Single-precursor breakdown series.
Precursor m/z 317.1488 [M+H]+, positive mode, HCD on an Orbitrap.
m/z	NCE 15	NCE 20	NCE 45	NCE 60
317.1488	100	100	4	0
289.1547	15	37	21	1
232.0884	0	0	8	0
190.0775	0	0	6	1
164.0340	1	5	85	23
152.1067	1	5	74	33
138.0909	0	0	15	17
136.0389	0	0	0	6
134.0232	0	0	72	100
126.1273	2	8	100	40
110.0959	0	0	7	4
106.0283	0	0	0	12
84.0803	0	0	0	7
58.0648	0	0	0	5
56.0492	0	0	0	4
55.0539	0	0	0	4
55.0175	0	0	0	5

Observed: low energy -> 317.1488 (C17H21N2O4+) base peak; high energy -> 134.0232 (C7H4NO2+) base peak.
Annotated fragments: 289.1547 C16H21N2O3+, 164.0340 C8H6NO3+, 152.1067 C9H14NO+, 138.0909 C8H12NO+, 134.0232 C7H4NO2+, 126.1273 C8H16N+, 106.0283 C6H4NO+. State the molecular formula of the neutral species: C17H20N2O4. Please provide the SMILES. CC1CCN(C2CC(=O)N(c3ccc4c(c3)OCO4)C2=O)CC1.
